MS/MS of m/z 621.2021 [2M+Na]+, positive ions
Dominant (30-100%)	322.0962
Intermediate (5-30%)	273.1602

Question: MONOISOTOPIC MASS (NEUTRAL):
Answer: 299.1070
Question: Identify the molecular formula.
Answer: C16H14FN3O2
Question: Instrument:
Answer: Bruker timsTOF Pro 2
Question: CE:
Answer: 20 eV
Question: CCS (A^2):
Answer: 241.0
